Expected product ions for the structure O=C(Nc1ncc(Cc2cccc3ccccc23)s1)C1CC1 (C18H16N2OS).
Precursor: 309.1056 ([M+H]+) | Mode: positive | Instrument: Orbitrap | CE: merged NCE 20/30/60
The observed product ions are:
high (above 30% of base peak):
91.0538 [C7H7+] 141.0694 [C11H9+] 241.0795 [C14H13N2S+] 309.1056 [C18H17N2OS+]
mid (5-30%):
69.0331 [C4H5O+]
low (below 5%):
41.0384 [C3H5+] 165.0696
